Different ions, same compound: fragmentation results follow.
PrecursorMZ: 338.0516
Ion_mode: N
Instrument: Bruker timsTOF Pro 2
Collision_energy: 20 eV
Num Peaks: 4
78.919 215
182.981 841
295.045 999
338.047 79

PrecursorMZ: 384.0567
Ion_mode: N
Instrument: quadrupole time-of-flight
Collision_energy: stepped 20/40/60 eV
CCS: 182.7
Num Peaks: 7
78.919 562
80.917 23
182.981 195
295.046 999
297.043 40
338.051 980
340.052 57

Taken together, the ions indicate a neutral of 339.0589 from 338.0516 as [M-H]-; 339.0585 from 384.0567 as [M+HCOO]-.
Q: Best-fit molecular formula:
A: C14H18BrN3O2
Q: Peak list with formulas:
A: from the [M+HCOO]- precursor, 338.051 C14H17BrN3O2-, 295.046 C13H16BrN2O-, 182.981 C8H8Br-, 78.919 Br-
Q: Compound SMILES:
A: CC(C(=O)NC1CCN(C(N)=O)C1)c1ccc(Br)cc1
